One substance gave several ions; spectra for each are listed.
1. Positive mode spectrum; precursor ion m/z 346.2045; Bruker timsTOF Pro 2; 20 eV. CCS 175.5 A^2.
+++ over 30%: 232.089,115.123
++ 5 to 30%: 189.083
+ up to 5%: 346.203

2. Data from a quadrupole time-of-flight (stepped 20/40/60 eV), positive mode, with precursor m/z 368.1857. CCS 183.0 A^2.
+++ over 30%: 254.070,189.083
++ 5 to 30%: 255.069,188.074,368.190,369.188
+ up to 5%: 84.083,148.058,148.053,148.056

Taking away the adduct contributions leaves 345.1972 from 346.2045 as [M+H]+; 345.1965 from 368.1857 as [M+Na]+.
FORMULA: C18H24FN5O
FRAGMENTS: from the [M+H]+ precursor, 232.089 C12H11FN3O+, 189.083 C11H10FN2+, 115.123 C6H15N2+
SMILES: CN1CCCN(C(=O)NC(c2ccccc2F)c2nccn2C)CC1
